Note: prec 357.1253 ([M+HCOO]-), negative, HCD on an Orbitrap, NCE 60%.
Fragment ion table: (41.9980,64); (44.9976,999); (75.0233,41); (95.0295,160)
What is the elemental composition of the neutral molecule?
C18H17FN2O2
Telltale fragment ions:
41.9980 = cyanate
Total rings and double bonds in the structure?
11
Inferred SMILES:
c1ccccc1N1CC(CNC(=O)c2ccccc2F)CC1=O
